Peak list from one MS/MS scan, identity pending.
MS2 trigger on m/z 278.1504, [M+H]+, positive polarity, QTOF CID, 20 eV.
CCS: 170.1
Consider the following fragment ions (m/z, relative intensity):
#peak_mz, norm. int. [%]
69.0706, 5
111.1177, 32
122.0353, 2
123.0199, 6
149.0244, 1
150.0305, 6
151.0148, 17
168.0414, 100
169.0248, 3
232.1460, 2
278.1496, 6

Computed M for [M+H]+: 278.1504 - 1.0073 = 277.1431
For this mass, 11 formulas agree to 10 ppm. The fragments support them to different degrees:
C14H19N3O3 +1.7 ppm, 98%
C12H21F2N3S +2.5 ppm, 92%
C9H20ClN7O +4.8 ppm, 96%
C8H20N7O2P +5.5 ppm, 90%
C14H22ClF2N +8.1 ppm, 88%
The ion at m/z 232.1460 discriminates the candidates: C14H19N3O3 gives C13H18N3O+, while C9H20ClN7O offers no subformula.
Most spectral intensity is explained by C14H19N3O3; it sits at +1.7 ppm with RDBE 7.
Which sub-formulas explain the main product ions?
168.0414 C6H6N3O3+, loss of C8H14
151.0148 C6H3N2O3+, loss of C8H17N
150.0305 C6H4N3O2+, loss of C8H16O
123.0199 C5H3N2O2+, loss of C9H17NO
111.1177 C8H15+, loss of C6H5N3O3
69.0706 C5H9+, loss of C9H11N3O3
Structure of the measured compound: 5-[(1-cyclohexylethyl)carbamoyl]pyrazine-2-carboxylic acid, C14H19N3O3, CC(NC(=O)c1cnc(C(=O)O)cn1)C1CCCCC1.
